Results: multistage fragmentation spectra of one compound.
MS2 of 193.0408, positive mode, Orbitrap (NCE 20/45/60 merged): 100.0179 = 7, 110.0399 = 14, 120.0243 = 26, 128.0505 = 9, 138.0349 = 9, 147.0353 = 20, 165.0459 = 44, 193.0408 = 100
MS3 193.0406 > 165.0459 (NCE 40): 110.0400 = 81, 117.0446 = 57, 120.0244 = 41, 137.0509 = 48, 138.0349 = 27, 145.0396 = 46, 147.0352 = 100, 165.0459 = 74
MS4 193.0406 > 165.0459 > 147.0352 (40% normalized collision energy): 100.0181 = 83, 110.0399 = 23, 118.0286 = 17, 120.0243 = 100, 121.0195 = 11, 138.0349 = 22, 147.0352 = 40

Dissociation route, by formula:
C9H6FN2O2+ -(CO)-> C8H6FN2O+ -(H2O)-> C8H4FN2+
Which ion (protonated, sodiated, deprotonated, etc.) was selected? [M+H]+. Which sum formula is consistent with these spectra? C9H5FN2O2. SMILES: O=C(O)c1ccnc2cc(F)cnc12.
